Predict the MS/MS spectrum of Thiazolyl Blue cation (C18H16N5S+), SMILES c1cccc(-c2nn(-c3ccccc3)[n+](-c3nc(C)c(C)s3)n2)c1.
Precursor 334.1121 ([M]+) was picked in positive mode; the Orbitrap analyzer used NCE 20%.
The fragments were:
53.039 83; 77.038 234 <C6H5+>; 95.049 1000; 105.045 441; 126.025 44; 127.032 21; 203.064 209; 229.067 104; 230.075 663; 306.106 100; 334.112 223 <C18H16N5S+>
